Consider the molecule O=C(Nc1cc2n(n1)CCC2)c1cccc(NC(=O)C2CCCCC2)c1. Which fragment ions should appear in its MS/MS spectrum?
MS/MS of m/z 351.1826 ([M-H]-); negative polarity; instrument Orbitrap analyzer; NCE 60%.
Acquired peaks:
41.998   263 [CNO-], 92.050   752 [C6H6N-], 126.092   1000 [C7H12NO-], 148.051   399 [C7H6N3O-], 201.115   108 [C11H13N4-], 202.123   257 [C13H16NO-], 241.109   314 [C13H13N4O-]
